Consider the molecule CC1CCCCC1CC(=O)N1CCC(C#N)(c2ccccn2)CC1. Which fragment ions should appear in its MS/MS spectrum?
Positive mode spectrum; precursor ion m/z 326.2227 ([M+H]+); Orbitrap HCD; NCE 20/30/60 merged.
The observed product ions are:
TALL (over 30%): 69.0697 [C5H9+], 171.0916 [C11H11N2+], 188.1182 [C11H14N3+]
MEDIUM (5 to 30%): 55.0541 [C4H7+], 95.0853 [C7H11+], 111.1167 [C8H15+], 121.1011 [C9H13+], 132.0806 [C9H10N+], 139.1117 [C9H15O+], 326.2228 [C20H28N3O+]
SHORT (up to 5%): 97.1010 [C7H13+], 162.0912 [C10H12NO+]
